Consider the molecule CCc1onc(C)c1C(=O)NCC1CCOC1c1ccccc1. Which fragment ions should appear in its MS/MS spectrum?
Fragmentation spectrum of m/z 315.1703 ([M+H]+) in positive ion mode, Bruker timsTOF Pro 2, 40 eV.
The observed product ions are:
MZ int
138.0559 100
128.0631 25
82.0299 21
143.0865 12
115.0552 6
155.0617 6
197.1088 4
127.0553 4
143.0607 3
117.0707 2
155.0827 2
91.0555 2
